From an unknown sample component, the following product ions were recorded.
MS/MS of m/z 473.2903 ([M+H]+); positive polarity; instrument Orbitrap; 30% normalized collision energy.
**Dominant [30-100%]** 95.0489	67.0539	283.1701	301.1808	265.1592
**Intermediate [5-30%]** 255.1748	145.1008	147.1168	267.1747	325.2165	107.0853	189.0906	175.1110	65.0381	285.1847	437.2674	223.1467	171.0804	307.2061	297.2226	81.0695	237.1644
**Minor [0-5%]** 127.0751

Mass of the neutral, [M+H]+ basis: 473.2903 - 1.0073 = 472.2830 Da
At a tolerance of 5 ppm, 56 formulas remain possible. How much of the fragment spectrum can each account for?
C28H40O6 +1.1 ppm, 98%
C29H36N4O2 -1.7 ppm, 89%
C20H38FN8O2P -1.9 ppm, 91%
C21H38ClFN8O -2.3 ppm, 88%
C28H40O6 explains the most fragment signal, so it is taken as the formula (+1.1 ppm, 9 rings plus double bonds).
Diagnostic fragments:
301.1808 C19H25O3+, loss of C9H16O3
283.1701 C19H23O2+, loss of C9H18O4
265.1592 C19H21O+, loss of C9H20O5
95.0489 C6H7O+, loss of C22H34O5
67.0539 C5H7+, loss of C23H34O6
Rough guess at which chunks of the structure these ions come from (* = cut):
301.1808 *C1CCC2C3CC4OC45C(O)CCC(=O)C5(C)C3CCC12C
283.1701 *C1CCC2C3CC4OC45C(*)CCC(=O)C5(C)C3CCC12C
Identified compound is Dihydrowithaferin A; C28H40O6; CC1=C(CO)C(=O)OC(C(C)C2CCC3C4CC5OC56C(O)CCC(=O)C6(C)C4CCC23C)C1
What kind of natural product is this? Terpenoids; Steroids
What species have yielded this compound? Withania somnifera, Vassobia breviflora, Withania aristata
